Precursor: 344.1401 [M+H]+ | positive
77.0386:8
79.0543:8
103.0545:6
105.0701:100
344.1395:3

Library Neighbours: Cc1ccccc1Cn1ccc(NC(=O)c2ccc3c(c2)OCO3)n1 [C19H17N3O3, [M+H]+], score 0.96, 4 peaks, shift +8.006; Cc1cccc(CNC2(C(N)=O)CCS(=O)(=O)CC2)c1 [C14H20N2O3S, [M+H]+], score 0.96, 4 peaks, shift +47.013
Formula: C21H17N3O2
Precursor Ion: C21H18N3O2+
Diagnostic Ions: 77.0386 = phenyl
Groups: amide, nitrile, benzene ring, pyridine
Smiles: Cc1ccc(Cn2cccc(NC(=O)c3cccc(C#N)c3)c2=O)cc1
Instrument: Bruker timsTOF Pro 2
Collision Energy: 20/40/60 eV combined
Ccs: 191.2
